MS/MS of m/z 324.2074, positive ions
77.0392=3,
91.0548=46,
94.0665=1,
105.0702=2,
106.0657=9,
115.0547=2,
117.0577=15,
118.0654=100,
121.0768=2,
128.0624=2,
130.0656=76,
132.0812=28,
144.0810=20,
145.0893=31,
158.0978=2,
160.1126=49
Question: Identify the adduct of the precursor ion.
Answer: [M+H]+
Question: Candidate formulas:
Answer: C12H27ClFN7 (+0.2 ppm), C20H25N3O (+1.1 ppm), C17H26FN3O2 (-2.4 ppm), C15H25F4N3 (+5.1 ppm), C14H27F2N3O3 (-6.0 ppm); 16 CHNOPSFCl formulas within 10 ppm
Question: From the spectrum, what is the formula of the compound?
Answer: C20H25N3O
Question: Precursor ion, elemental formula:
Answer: C20H26N3O+
Question: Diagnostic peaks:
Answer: 91.0548 = benzyl/tropylium; 77.0392 = phenyl
Question: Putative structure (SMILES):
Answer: Cc1cncc(CNC(=O)CCN2c3ccccc3CCC2C)c1
Question: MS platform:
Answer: Bruker timsTOF Pro 2
Question: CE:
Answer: 60 eV
Question: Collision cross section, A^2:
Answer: 183.5
